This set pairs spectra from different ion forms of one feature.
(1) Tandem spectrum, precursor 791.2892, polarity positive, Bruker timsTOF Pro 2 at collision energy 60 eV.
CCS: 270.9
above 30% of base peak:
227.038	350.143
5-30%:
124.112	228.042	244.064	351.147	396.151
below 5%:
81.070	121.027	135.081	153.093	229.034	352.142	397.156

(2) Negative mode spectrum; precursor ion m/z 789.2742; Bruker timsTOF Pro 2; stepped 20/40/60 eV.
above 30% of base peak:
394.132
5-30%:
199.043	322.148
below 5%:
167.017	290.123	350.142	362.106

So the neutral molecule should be 395.1410 from 791.2892 as [2M+H]+, 395.1407 from 789.2742 as [2M-H]-.
1. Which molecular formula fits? C19H25NO6S
2. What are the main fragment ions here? from the [2M-H]- precursor, 394.132 C19H24NO6S-; 362.106 C18H20NO5S-; 350.142 C18H24NO4S-; 322.148 C17H24NO3S-; 199.043 C9H11O3S-
3. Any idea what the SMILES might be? c1(S(=O)(=O)CCOC)ccc(C(=O)N2C(C(=O)O)CC3CCCCC32)cc1
